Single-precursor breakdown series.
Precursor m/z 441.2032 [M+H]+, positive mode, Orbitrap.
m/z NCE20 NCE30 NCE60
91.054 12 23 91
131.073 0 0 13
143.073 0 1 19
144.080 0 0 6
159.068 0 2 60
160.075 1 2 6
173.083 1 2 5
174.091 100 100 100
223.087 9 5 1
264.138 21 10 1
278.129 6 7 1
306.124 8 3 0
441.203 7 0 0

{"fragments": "174.091 C11H12NO+; 143.073 C10H9N+; 131.073 C9H9N+; 91.054 C7H7+", "formula": "C25H24N6O2", "smiles": "COc1ccc2[nH]cc(CCNC(=O)c3nnn(Cc4ccccc4)c3-n3cccc3)c2c1"}
